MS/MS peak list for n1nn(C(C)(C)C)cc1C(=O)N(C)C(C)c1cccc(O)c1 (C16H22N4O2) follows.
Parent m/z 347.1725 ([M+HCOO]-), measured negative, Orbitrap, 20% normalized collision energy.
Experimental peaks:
44.998 (0.693)
273.160 (0.285)
301.166 (1.000) "C16H21N4O2-"
